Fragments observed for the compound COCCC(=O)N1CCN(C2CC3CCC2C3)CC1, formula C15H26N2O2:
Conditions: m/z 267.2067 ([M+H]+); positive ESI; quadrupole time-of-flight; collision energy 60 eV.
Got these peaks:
**Dominant [> 30 %]** 67.055, 87.092, 95.086
**Intermediate [5–30 %]** 65.039, 77.039, 79.054, 80.062, 91.054, 93.070
**Minor [≤ 5 %]** 70.066, 98.060, 141.102
